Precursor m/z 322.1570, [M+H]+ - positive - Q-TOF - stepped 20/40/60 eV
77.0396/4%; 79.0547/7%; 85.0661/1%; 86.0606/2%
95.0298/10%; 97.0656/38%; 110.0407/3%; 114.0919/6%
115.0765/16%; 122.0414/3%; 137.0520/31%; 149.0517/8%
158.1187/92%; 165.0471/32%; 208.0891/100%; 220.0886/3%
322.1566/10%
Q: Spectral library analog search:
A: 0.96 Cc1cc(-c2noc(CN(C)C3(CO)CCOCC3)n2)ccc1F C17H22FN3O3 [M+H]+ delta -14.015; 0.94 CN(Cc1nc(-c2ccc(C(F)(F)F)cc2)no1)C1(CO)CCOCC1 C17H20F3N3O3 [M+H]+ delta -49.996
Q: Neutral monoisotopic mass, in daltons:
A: 321.1489
Q: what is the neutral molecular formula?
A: C16H20FN3O3
Q: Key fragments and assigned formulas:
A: 208.0891 C10H11FN3O+, 165.0471 C8H6FN2O+, 158.1187 C8H16NO2+, 137.0520 C7H6FN2+, 97.0656 C6H9O+
Q: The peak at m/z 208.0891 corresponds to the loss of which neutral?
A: C6H10O2
Q: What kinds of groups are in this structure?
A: alcohol, tertiary amine, benzene ring, aryl fluoride
Q: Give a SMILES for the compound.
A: CN(Cc1nc(-c2ccc(F)cc2)no1)C1(CO)CCOCC1
